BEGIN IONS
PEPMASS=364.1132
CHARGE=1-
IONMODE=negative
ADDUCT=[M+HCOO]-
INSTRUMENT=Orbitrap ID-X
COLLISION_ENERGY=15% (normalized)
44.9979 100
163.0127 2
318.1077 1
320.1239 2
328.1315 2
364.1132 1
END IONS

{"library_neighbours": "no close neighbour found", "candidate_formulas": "C8H22FN5O3S2 (+0.6 ppm), C13H16F3N3O3 (+1.9 ppm), C9H15F2N9S (+3.4 ppm); 22 CHNOPSFCl formulas within 5 ppm", "formula": "C13H16F3N3O3", "smiles": "O=C(NCCn1nc(C(F)(F)F)ccc1=O)C1CCOCC1"}
